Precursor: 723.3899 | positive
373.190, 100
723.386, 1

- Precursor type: [2M+Na]+
- Molecular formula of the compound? C19H27FN2O3
- Write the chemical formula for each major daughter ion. 373.190 C19H27FN2NaO3+
- MS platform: Bruker timsTOF Pro 2
- CE: 20 eV
- Collision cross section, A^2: 259.7
